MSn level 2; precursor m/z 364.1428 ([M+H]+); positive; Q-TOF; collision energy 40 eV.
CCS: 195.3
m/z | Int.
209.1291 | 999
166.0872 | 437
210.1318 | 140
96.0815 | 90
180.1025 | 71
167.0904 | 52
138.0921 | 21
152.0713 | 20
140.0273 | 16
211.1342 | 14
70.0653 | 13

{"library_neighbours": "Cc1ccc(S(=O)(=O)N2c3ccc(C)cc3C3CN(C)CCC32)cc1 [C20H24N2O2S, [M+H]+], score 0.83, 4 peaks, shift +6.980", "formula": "C18H22ClN3O3", "smiles": "O=C(CN1CCC(N2C(=O)CCCC2=O)CC1)Nc1ccc(Cl)cc1"}
